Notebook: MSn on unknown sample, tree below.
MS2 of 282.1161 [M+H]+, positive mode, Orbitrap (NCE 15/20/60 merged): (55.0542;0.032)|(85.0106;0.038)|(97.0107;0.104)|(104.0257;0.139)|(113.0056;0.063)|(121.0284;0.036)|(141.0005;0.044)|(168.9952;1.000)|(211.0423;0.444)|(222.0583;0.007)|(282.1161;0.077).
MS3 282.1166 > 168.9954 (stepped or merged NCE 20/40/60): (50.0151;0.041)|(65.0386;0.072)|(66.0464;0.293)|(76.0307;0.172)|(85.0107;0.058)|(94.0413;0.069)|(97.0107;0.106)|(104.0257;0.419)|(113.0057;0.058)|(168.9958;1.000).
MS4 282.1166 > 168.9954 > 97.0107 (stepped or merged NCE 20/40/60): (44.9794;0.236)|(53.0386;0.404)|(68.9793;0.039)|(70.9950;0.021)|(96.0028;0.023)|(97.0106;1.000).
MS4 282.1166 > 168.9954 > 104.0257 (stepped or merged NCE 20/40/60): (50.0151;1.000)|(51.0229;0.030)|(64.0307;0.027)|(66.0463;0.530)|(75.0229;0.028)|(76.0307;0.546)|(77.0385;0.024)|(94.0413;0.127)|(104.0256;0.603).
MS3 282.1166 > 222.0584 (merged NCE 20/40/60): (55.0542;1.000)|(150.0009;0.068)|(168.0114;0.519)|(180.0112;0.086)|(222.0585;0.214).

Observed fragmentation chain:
C14H20NO3S+ -(C7H15N)-> C7H5O3S+ -(C2O3)-> C5H5S+
C14H20NO3S+ -(C7H15N)-> C7H5O3S+ -(HO2S)-> C7H4O+
C14H20NO3S+ -(C3H8O)-> C11H12NO2S+
- Proposed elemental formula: C14H19NO3S
- Suggested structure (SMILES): CC(C)S(=O)(=O)c1ccccc1C(=O)NC1CCC1
